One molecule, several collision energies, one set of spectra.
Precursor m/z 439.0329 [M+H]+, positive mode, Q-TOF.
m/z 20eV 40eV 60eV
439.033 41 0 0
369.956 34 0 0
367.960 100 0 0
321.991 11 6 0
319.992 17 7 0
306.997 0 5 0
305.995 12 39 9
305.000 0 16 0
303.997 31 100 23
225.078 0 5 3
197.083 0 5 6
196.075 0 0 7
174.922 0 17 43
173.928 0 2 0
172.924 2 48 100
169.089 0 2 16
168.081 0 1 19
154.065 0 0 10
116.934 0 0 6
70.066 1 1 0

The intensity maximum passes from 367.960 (C14H11BrNO4S+) at low energy to 172.924 (C5H2BrO2+) at high energy.
Identify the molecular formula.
C18H19BrN2O4S
Putative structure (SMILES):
o1c(Br)ccc1C(=O)N1CCCc2cc(S(=O)(=O)N3CCCC3)ccc21
Annotated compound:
1-(5-bromofuran-2-carbonyl)-6-(pyrrolidine-1-sulfonyl)-1,2,3,4-tetrahydroquinoline
